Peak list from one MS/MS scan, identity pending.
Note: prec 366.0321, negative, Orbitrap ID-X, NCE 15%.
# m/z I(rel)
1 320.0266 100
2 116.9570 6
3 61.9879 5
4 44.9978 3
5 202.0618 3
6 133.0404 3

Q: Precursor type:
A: [M+HCOO]-
Q: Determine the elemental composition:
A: C14H12ClN3O2S
Q: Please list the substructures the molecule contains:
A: amide, furan, thiophene, pyrazole, aryl chloride
Q: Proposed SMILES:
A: O=C(NCCn1cc(-c2ccoc2)cn1)c1ccc(Cl)s1
